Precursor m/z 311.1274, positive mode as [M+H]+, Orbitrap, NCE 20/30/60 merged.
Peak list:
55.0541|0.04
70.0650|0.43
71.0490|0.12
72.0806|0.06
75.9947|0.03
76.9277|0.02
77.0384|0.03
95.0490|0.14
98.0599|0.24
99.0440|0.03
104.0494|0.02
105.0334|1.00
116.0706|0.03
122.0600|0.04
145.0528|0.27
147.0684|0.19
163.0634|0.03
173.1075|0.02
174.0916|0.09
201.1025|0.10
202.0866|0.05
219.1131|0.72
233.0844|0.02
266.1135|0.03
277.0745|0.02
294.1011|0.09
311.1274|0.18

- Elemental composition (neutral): C14H19ClN4O2
- Enter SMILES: NC(=O)C(CCCN=C(N)CCl)NC(=O)c1ccccc1
- Which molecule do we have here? Cl-amidine
